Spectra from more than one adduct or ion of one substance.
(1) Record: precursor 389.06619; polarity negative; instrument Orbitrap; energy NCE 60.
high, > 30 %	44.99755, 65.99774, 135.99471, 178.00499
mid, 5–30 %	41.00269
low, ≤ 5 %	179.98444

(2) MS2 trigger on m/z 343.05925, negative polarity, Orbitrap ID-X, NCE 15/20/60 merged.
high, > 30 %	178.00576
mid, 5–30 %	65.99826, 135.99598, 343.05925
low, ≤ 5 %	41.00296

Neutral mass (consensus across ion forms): 344.0680 from 389.06619 as [M+HCOO]-; 344.0665 from 343.05925 as [M-H]-
Formula	C16H13ClN4O3
Fragments	from the [M+HCOO]- precursor, 41.00269 C2HO-
Smiles	Cn1nc(C(=O)NCc2cc(-c3ccc(Cl)cc3)on2)ccc1=O
